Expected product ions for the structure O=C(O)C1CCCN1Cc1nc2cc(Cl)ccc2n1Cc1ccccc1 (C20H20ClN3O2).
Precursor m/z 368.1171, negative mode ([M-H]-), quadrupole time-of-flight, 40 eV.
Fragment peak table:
n | ProductMz | rel. int.
:-: | :-: | :-:
1 | 255.070 | 783
2 | 241.054 | 618
3 | 240.046 | 100
4 | 239.038 | 115
5 | 232.064 | 125
6 | 218.045 | 79
7 | 205.077 | 69
8 | 204.034 | 264
9 | 197.096 | 206
10 | 177.023 | 150
11 | 176.002 | 314
12 | 164.014 | 1000
Collision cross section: 200.3
